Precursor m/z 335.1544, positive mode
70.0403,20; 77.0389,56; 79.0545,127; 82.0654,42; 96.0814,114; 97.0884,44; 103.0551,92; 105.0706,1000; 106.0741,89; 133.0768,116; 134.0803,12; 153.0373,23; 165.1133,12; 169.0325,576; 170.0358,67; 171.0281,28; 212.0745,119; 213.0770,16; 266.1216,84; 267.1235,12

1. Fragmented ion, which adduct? [M+H]+
2. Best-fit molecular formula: C16H22N4O2S
3. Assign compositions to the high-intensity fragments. 266.1216 C14H20NO2S+; 212.0745 C10H14NO2S+; 169.0325 C8H9O2S+; 133.0768 C8H9N2+; 105.0706 C8H9+; 103.0551 C8H7+; 96.0814 C6H10N+; 79.0545 C6H7+
4. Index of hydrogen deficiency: 8
5. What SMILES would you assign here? CCc1ccc(S(=O)(=O)N2CCCC(Cn3cncn3)C2)cc1
6. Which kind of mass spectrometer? Bruker timsTOF Pro 2
7. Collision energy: 40 eV
8. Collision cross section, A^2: 178.8
